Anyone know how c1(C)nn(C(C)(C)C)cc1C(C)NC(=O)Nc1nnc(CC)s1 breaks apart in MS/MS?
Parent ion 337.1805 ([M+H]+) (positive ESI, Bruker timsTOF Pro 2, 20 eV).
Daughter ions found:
> 30 % at m/z 83.0600 [C4H7N2+] / 109.0766 [C6H9N2+] / 139.1235 [C8H15N2+] / 156.0242 [C5H6N3OS+] / 165.1388 [C10H17N2+] / 199.0655 [C7H11N4OS+].
5–30 % at m/z 126.1049 [C6H12N3+] / 152.0821 [C7H10N3O+] / 173.0495 [C5H9N4OS+] / 182.1658 [C10H20N3+] / 208.1458 [C11H18N3O+].
≤ 5 % at m/z 201.0628.
